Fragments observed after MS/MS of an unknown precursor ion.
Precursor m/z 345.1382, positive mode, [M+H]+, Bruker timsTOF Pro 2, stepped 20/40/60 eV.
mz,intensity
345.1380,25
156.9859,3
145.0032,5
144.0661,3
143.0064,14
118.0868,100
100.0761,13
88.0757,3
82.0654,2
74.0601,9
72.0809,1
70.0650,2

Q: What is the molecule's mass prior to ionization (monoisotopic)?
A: 344.1303
Q: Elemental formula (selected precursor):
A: C16H23ClFN2O3+
Q: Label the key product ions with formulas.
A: 144.0661 C6H10NO3+; 118.0868 C5H12NO2+; 100.0761 C5H10NO+; 88.0757 C4H10NO+; 74.0601 C3H8NO+
Q: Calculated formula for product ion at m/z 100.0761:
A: C5H10NO+
Q: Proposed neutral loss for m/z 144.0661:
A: C10H13ClFN
Q: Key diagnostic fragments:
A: 100.0761 = methylene-morpholinium
Q: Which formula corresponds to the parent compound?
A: C16H22ClFN2O3
Q: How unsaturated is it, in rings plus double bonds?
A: 6
Q: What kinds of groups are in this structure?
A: alcohol, urea, benzene ring, morpholine, aryl fluoride, aryl chloride
Q: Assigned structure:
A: CC(C)(CNC(=O)N1CCOC(CO)C1)c1ccc(F)cc1Cl
Q: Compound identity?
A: N-[2-(2-chloro-4-fluorophenyl)-2-methylpropyl]-2-(hydroxymethyl)morpholine-4-carboxamide
